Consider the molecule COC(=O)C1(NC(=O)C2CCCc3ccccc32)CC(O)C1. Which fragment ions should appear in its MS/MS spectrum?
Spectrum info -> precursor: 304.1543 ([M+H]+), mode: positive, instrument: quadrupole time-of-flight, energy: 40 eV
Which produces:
ProductMz     rel. int. (%) assignment
86.060        9             C4H8NO+
91.054        13            C7H7+
116.062       3             C9H8+
129.070       3             C10H9+
131.086       100           C10H11+
146.082       4             C6H12NO3+
Collision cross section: 168.4
